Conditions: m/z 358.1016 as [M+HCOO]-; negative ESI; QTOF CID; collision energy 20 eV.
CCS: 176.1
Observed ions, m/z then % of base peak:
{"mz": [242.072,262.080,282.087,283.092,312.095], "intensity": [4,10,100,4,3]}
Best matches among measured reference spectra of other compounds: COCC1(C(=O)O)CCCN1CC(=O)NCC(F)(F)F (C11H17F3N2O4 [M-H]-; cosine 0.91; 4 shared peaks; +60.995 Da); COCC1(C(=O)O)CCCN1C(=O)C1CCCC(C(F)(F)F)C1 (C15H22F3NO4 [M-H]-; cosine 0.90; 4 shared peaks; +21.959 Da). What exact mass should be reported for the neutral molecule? 313.1038. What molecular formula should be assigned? C14H14F3N3O2. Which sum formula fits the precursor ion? C15H15F3N3O4-. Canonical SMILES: Cn1cc(C(=O)NC(CO)c2ccccc2C(F)(F)F)cn1. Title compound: N-{2-hydroxy-1-[2-(trifluoromethyl)phenyl]ethyl}-1-methyl-1H-pyrazole-4-carboxamide.
